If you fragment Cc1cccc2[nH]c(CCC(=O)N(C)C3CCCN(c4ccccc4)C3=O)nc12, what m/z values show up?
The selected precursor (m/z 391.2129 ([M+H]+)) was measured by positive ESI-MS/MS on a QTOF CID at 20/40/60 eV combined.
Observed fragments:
187.087 999
391.214 908
145.077 728
146.097 436
205.134 319
84.081 187
159.092 177
118.066 26
CCS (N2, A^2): 190.3
